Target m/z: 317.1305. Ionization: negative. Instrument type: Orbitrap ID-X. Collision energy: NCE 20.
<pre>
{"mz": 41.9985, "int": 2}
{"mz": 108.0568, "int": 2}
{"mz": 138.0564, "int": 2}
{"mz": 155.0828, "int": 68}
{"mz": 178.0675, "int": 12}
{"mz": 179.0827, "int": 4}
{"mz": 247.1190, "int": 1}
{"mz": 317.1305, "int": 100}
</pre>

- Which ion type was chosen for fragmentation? [M-H]-
- Assigned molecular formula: C17H19FN2O3
- Major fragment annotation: 178.0675 C10H9FNO-; 155.0828 C7H11N2O2-
- Top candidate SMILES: Cc1c(CNC(=O)C2CCN(C)C(=O)C2)oc2ccc(F)cc12
